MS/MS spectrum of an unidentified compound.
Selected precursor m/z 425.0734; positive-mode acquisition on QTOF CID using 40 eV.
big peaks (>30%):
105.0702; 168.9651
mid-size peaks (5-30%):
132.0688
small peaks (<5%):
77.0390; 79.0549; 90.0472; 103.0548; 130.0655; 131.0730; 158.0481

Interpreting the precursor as [M+H]+ gives M = 425.0734 - 1.0073, i.e. 424.0661 Da.
The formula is C19H17BrN6O (+3.3 ppm, RDBE 14).
Which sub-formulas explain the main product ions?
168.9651 C7H6Br+, loss of C12H12N6O
132.0688 C8H8N2+, loss of C11H10BrN4O
105.0702 C8H9+, loss of C11H9BrN6O
79.0549 C6H7+, loss of C13H11BrN6O
77.0390 C6H5+, loss of C13H13BrN6O; phenyl
Compound: c1(Cc2ccc(C)cc2)nnn(Cc2nc(Cc3cccc(Br)c3)no2)n1; Formula: C19H17BrN6O
